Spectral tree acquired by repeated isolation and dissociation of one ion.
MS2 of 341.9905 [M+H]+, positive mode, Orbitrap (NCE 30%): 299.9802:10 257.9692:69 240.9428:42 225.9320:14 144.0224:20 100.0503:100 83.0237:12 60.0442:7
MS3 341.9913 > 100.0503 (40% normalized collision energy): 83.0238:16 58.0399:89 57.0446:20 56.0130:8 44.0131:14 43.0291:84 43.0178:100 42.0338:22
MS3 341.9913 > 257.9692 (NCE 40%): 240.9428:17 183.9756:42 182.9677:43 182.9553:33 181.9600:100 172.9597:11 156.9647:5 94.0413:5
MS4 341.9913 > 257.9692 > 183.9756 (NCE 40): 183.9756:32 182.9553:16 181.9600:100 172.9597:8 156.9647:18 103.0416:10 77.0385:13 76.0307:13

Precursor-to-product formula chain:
C12H13BrN3O2S+ -(C9H7BrOS)-> C3H6N3O+
C12H13BrN3O2S+ -(C4H4O2)-> C8H9BrN3S+ -(CH2N2S)-> C7H7BrN+
FORMULA	C12H12BrN3O2S
SMILES	CC(=O)NC1=NN(C(C)=O)C(c2ccc(Br)cc2)S1
